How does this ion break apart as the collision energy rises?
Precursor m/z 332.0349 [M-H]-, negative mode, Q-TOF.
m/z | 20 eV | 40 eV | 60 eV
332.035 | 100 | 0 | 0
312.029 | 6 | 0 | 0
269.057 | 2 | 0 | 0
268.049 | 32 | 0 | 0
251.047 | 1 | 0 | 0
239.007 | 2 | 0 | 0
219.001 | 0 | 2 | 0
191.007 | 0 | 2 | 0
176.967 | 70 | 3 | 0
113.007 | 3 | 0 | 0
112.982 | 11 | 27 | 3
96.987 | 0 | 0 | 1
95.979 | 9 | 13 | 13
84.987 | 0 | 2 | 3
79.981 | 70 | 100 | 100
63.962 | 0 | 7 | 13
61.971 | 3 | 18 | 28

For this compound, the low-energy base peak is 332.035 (C12H12F2N3O2S2-) and the high-energy base peak is 79.981 (H2NO2S-).
Interpreted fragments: 176.967 C3H3N3O2S2-; 95.979 C3N2S-; 79.981 H2NO2S-; 63.962 O2S-; 61.971 NOS-
Formula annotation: C12H13F2N3O2S2
Translate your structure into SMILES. CCC(Nc1ncc(S(N)(=O)=O)s1)c1cc(F)ccc1F
